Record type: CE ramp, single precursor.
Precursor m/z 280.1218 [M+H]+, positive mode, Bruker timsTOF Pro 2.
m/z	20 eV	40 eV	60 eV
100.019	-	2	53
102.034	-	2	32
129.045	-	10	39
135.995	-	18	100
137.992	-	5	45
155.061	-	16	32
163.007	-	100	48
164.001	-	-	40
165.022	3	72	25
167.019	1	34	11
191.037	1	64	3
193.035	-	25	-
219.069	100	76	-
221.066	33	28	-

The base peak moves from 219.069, C12H12ClN2+, at the lowest energy to 135.995, C7H3ClN+, at the highest.
Major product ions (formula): 219.069 C12H12ClN2+; 191.037 C10H8ClN2+; 165.022 C8H6ClN2+; 163.007 C8H4ClN2+; 155.061 C10H7N2+; 135.995 C7H3ClN+; 129.045 C8H5N2+; 102.034 C7H4N+
Formula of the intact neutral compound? C14H18ClN3O
Propose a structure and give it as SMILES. c1(N2CCC(NCCO)CC2)ccc(C#N)c(Cl)c1
